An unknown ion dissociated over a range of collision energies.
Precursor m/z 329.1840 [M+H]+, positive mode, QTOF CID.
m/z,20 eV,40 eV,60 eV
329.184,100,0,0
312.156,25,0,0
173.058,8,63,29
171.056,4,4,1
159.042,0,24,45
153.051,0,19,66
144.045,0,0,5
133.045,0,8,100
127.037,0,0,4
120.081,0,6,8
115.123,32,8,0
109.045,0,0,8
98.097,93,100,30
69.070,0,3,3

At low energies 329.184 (C17H24F3N2O+) dominates the spectrum; 133.045 (C9H6F+) does so at high energies.
Q: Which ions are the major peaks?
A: 312.156 C17H21F3NO+, 173.058 C9H8F3+, 159.042 C8H6F3+, 153.051 C9H7F2+, 133.045 C9H6F+, 115.123 C6H15N2+, 98.097 C6H12N+
Q: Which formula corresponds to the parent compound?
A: C17H23F3N2O
Q: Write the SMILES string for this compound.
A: CC(CC(=O)N1CCC(N)CC1C)c1cccc(C(F)(F)F)c1
